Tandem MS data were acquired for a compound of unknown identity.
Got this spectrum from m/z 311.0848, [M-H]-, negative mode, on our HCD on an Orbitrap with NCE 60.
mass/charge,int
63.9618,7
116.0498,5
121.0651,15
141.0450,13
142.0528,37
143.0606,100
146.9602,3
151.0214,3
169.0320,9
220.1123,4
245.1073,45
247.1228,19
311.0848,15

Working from [M-H]-: M = 311.0848 + 1.0073 = 312.0921 Da.
Considering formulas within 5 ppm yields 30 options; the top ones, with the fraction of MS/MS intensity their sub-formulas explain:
C14H14F2N2O4 -0.3 ppm, 69%
C8H15F2N6O3P +3.0 ppm, 69%
C17H13FN2O3 +3.4 ppm, 69%
C17H16N2O2S -3.8 ppm, 99%
C8H18FN6O2PS -4.1 ppm, 99%
Equal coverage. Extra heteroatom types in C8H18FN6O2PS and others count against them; C17H16N2O2S stands (-3.8 ppm, RDBE 11).
How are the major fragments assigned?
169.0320 C8H9O2S-, loss of C9H6N2
143.0606 C9H7N2-, loss of C8H8O2S
142.0528 C9H6N2-, loss of C8H9O2S
141.0450 C9H5N2-, loss of C8H10O2S
63.9618 O2S-, loss of C17H15N2
Interpreted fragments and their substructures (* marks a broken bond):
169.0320 *S(=O)(=O)c1ccc(C)c(C)c1
143.0606 *Nc1cnc2ccccc2c1
142.0528 *Nc1cnc2ccccc2c1
141.0450 *Nc1cnc2ccccc2c1
What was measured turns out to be Cc1ccc(S(=O)(=O)Nc2cnc3ccccc3c2)cc1C, i.e. C17H16N2O2S.
